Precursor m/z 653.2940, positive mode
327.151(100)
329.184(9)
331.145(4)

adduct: [2M+H]+
formula: C19H19FN2O2
precursor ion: C38H39F2N4O4+
groups: amide; lactam; benzene ring; aryl fluoride
smiles: O=C(Nc1ccc(F)cc1)c1ccc(CN2CCCCC2=O)cc1
instrument: Bruker timsTOF Pro 2
collision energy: 20 eV
ccs: 249.3
